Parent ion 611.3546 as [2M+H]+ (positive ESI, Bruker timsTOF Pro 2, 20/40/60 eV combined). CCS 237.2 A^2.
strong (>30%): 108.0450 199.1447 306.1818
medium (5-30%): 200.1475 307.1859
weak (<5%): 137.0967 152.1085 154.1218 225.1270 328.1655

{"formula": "C16H23N3O3", "precursor_ion": "C32H47N6O6+", "fragments": "306.1818 C16H24N3O3+; 199.1447 C10H19N2O2+; 154.1218 C9H16NO+; 108.0450 C6H6NO+", "name": "(2R,5S)-5-[1-(2-methyl-1H-pyrrole-3-carbonyl)piperidin-4-yl]oxolane-2-carboxamide", "smiles": "Cc1[nH]ccc1C(=O)N1CCC(C2CCC(C(N)=O)O2)CC1"}
